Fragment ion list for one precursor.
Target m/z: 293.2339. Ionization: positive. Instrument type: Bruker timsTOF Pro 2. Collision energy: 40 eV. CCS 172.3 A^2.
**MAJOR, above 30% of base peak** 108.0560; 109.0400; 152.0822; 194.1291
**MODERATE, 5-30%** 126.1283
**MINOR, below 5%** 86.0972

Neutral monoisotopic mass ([M+H]+): 293.2339 - 1.0073 = 292.2266 Da
Accurate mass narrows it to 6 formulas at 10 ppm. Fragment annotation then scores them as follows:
C16H28N4O +1.1 ppm, 100%
C13H29FN4O2 -2.8 ppm, 3%
C14H33N2O2P -4.6 ppm, 3%
C9H25FN10 +6.3 ppm, 35%
Formula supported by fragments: C16H28N4O, +1.1 ppm, RDBE 5.
Identify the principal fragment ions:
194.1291 C10H16N3O+, loss of C6H13N
152.0822 C7H10N3O+, loss of C9H19N
126.1283 C8H16N+, loss of C8H13N3O
109.0400 C5H5N2O+, loss of C11H24N2
108.0560 C5H6N3+, loss of C11H23NO
Give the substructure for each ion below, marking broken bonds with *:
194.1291 *CCN(CCC)C(=O)c1n[nH]cc1C
126.1283 *CCN1CCCCCC1
109.0400 *C(=O)c1n[nH]cc1C
Assigned: N-[2-(azepan-1-yl)ethyl]-4-methyl-N-propyl-1H-pyrazole-3-carboxamide / C16H28N4O / C(=O)(c1n[nH]cc1C)N(CCC)CCN1CCCCCC1
